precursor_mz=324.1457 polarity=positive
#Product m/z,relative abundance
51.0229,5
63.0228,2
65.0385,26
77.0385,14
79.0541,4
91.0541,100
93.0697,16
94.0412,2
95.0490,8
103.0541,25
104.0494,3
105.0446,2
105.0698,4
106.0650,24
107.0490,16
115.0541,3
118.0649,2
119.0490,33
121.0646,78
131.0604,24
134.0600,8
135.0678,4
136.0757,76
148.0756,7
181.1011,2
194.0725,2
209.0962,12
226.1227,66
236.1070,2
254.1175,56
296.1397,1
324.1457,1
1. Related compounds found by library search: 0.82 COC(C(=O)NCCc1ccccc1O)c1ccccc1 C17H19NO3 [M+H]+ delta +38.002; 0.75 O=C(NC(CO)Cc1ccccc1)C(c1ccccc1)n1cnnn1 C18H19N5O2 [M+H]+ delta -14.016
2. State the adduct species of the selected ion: [M+H]+
3. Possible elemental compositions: C10H22F4N3O2P (-0.5 ppm), C17H17N5O2 (+0.6 ppm), C17H25NOS2 (+2.1 ppm); 17 CHNOPSFCl formulas within 5 ppm
4. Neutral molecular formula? C17H17N5O2
5. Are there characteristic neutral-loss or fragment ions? 107.0490 = hydroxybenzyl, 91.0541 = benzyl/tropylium, 77.0385 = phenyl
6. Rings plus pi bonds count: 12
7. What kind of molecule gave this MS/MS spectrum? Phenylacetamides
8. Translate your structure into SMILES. O=C(NCCc1ccc(O)cc1)C(c1ccccc1)n1cnnn1
9. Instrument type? Orbitrap ID-X, MSn scans merged into one pseudo-MS2
10. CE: stepped or merged NCE 15/20/40/60
